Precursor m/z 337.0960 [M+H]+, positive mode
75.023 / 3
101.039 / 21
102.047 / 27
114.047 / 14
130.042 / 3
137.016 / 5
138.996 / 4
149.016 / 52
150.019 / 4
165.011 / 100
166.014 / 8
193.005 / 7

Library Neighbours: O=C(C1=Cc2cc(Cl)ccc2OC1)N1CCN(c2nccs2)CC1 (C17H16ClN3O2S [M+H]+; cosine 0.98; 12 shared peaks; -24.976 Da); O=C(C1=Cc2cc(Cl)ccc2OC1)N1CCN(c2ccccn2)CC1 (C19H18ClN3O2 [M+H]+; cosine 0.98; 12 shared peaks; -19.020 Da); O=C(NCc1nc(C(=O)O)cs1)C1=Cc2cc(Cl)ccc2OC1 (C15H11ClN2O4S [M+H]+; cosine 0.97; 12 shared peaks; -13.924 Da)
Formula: C16H17ClN2O4
Fragments: 165.011 C9H6ClO+, 149.016 C9H6Cl+, 102.047 C8H6+
Name: 4-(6-chloro-2H-chromene-3-carbonyl)-N-methylmorpholine-2-carboxamide
Smiles: CNC(=O)C1CN(C(=O)C2=Cc3cc(Cl)ccc3OC2)CCO1
Instrument: Bruker timsTOF Pro 2
Collision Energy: 60 eV
Ccs: 178.1
